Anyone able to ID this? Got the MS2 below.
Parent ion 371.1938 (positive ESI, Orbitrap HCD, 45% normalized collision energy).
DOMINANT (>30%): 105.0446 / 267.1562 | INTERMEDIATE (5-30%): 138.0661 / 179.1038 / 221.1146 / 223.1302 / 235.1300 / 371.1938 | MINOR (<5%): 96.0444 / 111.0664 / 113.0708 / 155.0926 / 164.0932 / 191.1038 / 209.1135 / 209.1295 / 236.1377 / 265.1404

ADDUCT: [M+H]+
FORMULA: C17H22N8O2
RDBE: 11
SMILES: C(=NNc1nc(N2CCOCC2)nc(N2CCOCC2)n1)c1ccccn1
NAME: 2,4-di(morpholin-4-yl)-6-((2E)-2-(pyridin-2-ylmethylidene)hydrazinyl)-1,3,5-triazine
